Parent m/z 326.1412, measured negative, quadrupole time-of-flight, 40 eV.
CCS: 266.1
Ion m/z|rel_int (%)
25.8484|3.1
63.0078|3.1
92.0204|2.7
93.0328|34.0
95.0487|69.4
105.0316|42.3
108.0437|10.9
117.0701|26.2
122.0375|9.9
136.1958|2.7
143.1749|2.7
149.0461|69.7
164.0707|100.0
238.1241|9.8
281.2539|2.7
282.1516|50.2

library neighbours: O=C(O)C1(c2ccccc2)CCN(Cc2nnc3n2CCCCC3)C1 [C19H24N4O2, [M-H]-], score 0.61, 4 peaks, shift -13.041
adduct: [M-H]-
formula: C19H21NO4
fragments: 282.1516 C18H20NO2-, 164.0707 C9H10NO2-, 117.0701 C9H9-, 95.0487 C6H7O-, 93.0328 C6H5O-
neutral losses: CO2 (carbon dioxide) to 282.1516
rdbe: 10
smiles: c1cccc(C2(C(=O)O)CCN(C(=O)c3cc(C)oc3C)CC2)c1
name: 1-(2,5-dimethylfuran-3-carbonyl)-4-phenylpiperidine-4-carboxylic acid
